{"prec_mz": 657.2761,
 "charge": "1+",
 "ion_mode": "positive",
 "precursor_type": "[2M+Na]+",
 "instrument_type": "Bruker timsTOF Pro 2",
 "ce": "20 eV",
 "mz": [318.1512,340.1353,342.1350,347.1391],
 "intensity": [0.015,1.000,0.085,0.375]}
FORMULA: C18H23NO2S
RDBE: 8
